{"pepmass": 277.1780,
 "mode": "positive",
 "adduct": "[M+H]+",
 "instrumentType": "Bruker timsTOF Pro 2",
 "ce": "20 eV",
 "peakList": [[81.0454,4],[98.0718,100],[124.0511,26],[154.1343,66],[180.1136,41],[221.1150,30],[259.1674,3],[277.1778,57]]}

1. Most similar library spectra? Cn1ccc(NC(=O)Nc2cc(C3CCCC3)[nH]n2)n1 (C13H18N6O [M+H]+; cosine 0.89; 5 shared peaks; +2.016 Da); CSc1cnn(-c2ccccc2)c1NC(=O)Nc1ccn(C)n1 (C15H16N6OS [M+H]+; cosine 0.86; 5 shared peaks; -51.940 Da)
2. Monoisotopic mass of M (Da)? 276.1699
3. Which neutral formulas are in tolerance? C13H20N6O (+3.1 ppm), C13H28N2S2 (+4.8 ppm), C17H24O3 (-6.6 ppm), C10H24N6OS (-9.1 ppm); 12 CHNOPSFCl formulas within 10 ppm
4. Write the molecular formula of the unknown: C13H20N6O
5. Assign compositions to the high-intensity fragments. 221.1150 C9H13N6O+; 180.1136 C9H14N3O+; 154.1343 C8H16N3+; 124.0511 C5H6N3O+; 98.0718 C4H8N3+; 81.0454 C4H5N2+
6. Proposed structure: CCC(C)n1ncc(NC(=O)Nc2cc(C)n[nH]2)c1C
